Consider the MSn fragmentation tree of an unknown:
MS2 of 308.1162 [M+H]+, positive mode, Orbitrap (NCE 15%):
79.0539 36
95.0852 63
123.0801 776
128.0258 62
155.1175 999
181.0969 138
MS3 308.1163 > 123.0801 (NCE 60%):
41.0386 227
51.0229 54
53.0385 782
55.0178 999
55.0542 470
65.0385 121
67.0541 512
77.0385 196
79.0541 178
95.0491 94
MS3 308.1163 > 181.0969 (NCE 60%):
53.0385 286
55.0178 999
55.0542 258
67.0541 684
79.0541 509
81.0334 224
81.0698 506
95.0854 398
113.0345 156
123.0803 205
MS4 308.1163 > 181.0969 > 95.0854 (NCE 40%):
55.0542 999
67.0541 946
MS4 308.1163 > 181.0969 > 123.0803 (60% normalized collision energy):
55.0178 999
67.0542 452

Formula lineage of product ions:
C15H19ClN3O2+ -(C7H8ClN3O)-> C8H11O+
C15H19ClN3O2+ -(C6H6ClN)-> C9H13N2O2+ -(C2H2N2O2)-> C7H11+
C15H19ClN3O2+ -(C6H6ClN)-> C9H13N2O2+ -(CH2N2O)-> C8H11O+
- Which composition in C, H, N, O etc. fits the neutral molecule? C15H18ClN3O2
- Structure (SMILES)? O=C(NNC(=O)C1C2CCCCC21)Nc1ccc(Cl)cc1
